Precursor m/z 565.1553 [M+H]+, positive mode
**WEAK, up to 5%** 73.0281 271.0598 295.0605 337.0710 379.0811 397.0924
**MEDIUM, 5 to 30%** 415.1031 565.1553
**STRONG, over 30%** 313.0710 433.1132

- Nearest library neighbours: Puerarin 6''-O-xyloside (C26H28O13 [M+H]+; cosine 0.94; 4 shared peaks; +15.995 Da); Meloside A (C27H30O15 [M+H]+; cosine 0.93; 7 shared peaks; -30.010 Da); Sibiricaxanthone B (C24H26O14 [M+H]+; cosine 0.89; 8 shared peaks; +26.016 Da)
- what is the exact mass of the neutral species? 564.1479
- Formula: C26H28O14
- Neutral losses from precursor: C5H8O4 (an anhydropentose) to 433.1132
- Calculate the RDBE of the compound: 13
- Ontology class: Phenylpropanoids and polyketides > Isoflavonoids > Isoflavonoid C-glycosides
- Deduced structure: O=c1c(-c2ccc(O)cc2)coc2c(C3OC(CO)C(O)C(OC4OCC(O)C(O)C4O)C3O)c(O)cc(O)c12
- MS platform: Orbitrap ID-X
- Collision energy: 20% (normalized)
